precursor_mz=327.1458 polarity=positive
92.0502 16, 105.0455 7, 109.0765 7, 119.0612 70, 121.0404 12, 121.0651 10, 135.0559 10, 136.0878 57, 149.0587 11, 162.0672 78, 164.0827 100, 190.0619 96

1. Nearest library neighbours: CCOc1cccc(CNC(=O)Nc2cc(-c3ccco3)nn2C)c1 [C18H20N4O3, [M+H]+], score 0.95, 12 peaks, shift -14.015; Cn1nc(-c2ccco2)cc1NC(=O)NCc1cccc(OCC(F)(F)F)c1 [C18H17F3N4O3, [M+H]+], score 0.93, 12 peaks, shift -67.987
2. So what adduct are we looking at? [M+H]+
3. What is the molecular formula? C17H18N4O3
4. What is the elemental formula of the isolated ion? C17H19N4O3+
5. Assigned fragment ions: 190.0619 C9H8N3O2+, 164.0827 C8H10N3O+, 162.0672 C8H8N3O+
6. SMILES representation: COc1cccc(CNC(=O)Nc2cc(-c3ccco3)nn2C)c1
7. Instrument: Bruker timsTOF Pro 2
8. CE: 40 eV
9. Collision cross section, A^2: 178.2
